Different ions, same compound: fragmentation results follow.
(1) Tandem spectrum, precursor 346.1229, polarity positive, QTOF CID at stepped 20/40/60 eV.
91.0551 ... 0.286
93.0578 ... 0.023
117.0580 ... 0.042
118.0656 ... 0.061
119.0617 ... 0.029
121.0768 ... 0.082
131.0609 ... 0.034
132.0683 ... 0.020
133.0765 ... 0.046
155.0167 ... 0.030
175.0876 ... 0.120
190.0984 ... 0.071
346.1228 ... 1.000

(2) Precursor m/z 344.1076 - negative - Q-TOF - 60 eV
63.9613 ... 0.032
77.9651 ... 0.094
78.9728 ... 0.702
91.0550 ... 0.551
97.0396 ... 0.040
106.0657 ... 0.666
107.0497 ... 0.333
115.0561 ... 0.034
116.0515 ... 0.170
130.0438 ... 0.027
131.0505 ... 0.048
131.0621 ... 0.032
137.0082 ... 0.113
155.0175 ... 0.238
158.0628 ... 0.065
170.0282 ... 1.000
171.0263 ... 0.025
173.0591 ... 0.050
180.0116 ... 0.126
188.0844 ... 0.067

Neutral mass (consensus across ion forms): 345.1156 from 346.1229 as [M+H]+, 345.1149 from 344.1076 as [M-H]-
Formula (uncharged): C17H19N3O3S. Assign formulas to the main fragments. from the [M+H]+ precursor, 190.0984 C10H12N3O+; 175.0876 C10H11N2O+; 121.0768 C7H9N2+; 118.0656 C8H8N+; 91.0551 C7H7+. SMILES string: Cc1ccccc1S(=O)(=O)NC1CC(=O)N(C)C1c1cccnc1.
